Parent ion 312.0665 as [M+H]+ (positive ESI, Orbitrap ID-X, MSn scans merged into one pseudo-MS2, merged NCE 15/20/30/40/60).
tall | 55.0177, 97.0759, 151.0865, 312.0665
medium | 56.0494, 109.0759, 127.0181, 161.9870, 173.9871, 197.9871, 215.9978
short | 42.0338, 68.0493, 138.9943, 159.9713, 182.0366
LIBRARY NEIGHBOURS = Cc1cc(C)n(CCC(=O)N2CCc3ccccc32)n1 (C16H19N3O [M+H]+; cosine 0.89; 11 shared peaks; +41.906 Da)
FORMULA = C14H15Cl2N3O
FRAGMENTS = 215.9978 C9H8Cl2NO+, 197.9871 C9H6Cl2N+, 173.9871 C7H6Cl2N+, 161.9870 C6H6Cl2N+, 151.0865 C8H11N2O+, 97.0759 C5H9N2+, 56.0494 C3H6N+, 55.0177 C3H3O+
SMILES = Cc1cc(C)n(CCC(=O)Nc2cc(Cl)cc(Cl)c2)n1
